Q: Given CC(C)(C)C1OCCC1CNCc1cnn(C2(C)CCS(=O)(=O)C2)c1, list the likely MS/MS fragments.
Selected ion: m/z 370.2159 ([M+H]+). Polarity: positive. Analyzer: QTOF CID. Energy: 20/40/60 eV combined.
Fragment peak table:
81.045 96 C4H5N2+
213.070 100
215.068 6
370.216 22 C18H32N3O3S+
Ion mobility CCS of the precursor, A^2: 189.3
